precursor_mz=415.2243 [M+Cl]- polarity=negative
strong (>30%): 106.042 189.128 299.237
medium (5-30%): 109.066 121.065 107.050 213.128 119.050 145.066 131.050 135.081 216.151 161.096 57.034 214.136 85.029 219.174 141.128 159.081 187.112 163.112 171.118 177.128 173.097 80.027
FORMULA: C22H36O5
FRAGMENTS: 299.237 C21H31O-, 189.128 C13H17O-, 106.042 C7H6O-
SMILES: C1(=O)CC(O)C(C=CC(O)CC(C)CCCC)C1CCCCC=CC(=O)O
NAME: Limaprost
INSTRUMENT: Orbitrap ID-X
COLLISION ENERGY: NCE 60
